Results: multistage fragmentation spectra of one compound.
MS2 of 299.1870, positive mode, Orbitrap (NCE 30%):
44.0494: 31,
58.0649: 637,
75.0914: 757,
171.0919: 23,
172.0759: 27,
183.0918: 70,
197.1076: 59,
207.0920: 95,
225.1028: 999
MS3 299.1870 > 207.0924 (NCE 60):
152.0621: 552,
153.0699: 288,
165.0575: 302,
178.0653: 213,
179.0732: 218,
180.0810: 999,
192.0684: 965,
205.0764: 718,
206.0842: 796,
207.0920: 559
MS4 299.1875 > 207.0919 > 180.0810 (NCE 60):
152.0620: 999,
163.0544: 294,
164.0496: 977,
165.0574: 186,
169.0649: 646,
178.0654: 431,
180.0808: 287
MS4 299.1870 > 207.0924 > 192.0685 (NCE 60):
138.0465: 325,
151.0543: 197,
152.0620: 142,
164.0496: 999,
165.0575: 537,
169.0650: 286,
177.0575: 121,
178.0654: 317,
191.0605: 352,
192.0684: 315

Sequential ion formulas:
C17H23N4O+ -(C3H12N2O)-> C14H11N2+ -(CHN)-> C13H10N+
C17H23N4O+ -(C3H12N2O)-> C14H11N2+ -(CH3)-> C13H8N2+
adduct	[M+H]+
formula	C17H22N4O
smiles	C=CC(=O)Nc1cccc(-c2c[nH]cc2CN(C)CCN)c1
